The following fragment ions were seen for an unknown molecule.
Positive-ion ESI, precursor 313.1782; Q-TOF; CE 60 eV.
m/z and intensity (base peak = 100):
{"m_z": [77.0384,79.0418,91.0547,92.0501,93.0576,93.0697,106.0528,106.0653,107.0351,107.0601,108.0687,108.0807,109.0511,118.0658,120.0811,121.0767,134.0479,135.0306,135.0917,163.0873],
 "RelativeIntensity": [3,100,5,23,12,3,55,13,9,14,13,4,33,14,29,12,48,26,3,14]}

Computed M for [M+H]+: 313.1782 - 1.0073 = 312.1709
30 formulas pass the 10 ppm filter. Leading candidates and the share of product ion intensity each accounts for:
C13H21FN6O2 -0.3 ppm, 100%
C14H25N4O2P -1.9 ppm, 100%
C16H20N6O +3.4 ppm, 100%
Candidate C16H20N6O preferred (+3.4 ppm, RDBE 10); candidates such as C13H21FN6O2 achieve the same coverage only with more heteroatom kinds.
Product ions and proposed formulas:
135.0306 C5H3N4O+, loss of C11H18N2
134.0479 C5H4N5+, loss of C11H17NO
120.0811 C8H10N+, loss of C8H11N5O
118.0658 C8H8N+, loss of C8H13N5O
109.0511 C4H5N4+, loss of C12H16N2O
107.0601 C6H7N2+, loss of C10H14N4O
106.0528 C6H6N2+, loss of C10H15N4O
92.0501 C6H6N+, loss of C10H15N5O
79.0418 C5H5N+, loss of C11H16N5O
Give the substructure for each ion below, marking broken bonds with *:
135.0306 *C(=O)Nc1nn(*)cc1C#N
120.0811 *C(CC)c1ccncc1
118.0658 *C(CC)c1ccncc1
109.0511 *Nc1nn(*)cc1C#N
Structure: C(#N)c1cn(C(C)C)nc1NC(=O)NC(CC)c1ccncc1 (C16H20N6O).
Isomers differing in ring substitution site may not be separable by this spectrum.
